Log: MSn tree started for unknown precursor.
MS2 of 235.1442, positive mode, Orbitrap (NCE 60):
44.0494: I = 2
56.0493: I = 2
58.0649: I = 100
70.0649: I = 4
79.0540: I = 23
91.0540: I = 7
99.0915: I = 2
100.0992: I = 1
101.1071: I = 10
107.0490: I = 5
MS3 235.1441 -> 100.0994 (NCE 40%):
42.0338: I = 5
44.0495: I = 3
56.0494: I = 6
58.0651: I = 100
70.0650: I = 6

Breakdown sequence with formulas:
C13H19N2O2+ -(C8H7O2)-> C5H12N2+
1. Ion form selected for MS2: [M+H]+
2. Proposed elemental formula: C13H18N2O2
3. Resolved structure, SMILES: c1(C(C(=O)O)N2CCN(C)CC2)ccccc1
4. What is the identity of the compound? 2-(4-methylpiperazin-1-yl)-2-phenylacetic acid
